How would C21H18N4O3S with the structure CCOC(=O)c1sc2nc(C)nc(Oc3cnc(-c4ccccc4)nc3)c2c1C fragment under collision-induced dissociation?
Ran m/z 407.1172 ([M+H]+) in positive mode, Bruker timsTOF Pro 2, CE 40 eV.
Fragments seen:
- above 30% of base peak: 196.0875 379.0867 [C19H15N4O3S+]
- 5-30%: 155.0620 [C10H7N2+] 173.0718 [C10H9N2O+] 207.0225 [C9H7N2O2S+] 249.0312 [C11H9N2O3S+] 276.0439 337.0777 [C17H13N4O2S+] 351.0933 [C18H15N4O2S+] 407.1160 [C21H19N4O3S+]
- below 5%: 104.0500 128.0506 184.0049 205.0432 [C10H9N2OS+] 274.1219 307.1010 [C17H15N4S+] 351.0862
